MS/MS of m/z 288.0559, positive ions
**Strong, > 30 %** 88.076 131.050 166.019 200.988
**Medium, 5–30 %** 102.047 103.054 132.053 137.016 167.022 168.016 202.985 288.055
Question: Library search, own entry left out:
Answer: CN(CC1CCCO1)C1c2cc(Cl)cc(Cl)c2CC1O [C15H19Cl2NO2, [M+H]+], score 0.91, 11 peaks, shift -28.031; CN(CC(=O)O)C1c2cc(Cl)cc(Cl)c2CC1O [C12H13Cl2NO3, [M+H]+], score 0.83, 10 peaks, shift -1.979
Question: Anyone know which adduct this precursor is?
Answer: [M+H-CH3OH]+
Question: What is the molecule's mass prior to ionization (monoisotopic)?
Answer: 319.0742
Question: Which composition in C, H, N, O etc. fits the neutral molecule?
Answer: C14H19Cl2NO3
Question: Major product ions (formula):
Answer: 200.988 C9H7Cl2O+, 131.050 C9H7O+, 88.076 C4H10NO+
Question: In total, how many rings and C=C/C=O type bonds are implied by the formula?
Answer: 5
Question: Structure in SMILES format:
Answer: COC(CN(C)C1c2cc(Cl)cc(Cl)c2CC1O)OC
Question: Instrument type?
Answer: Bruker timsTOF Pro 2
Question: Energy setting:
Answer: stepped 20/40/60 eV
Question: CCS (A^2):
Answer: 163.6
